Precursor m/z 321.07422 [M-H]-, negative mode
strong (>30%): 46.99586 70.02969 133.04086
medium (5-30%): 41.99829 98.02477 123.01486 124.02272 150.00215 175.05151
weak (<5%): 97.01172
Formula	C15H18N2O2S2
Diagnostic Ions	41.99829 = cyanate
Groups	amide, alcohol, thioether, pyridine, thiophene
Smiles	c1cnc(SC)c(C(=O)NCC(C)(O)Cc2ccsc2)c1
Name	N-{2-hydroxy-2-[(thiophen-3-yl)methyl]propyl}-2-(methylsulfanyl)pyridine-3-carboxamide
Instrument	Orbitrap ID-X
Collision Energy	60% (normalized)
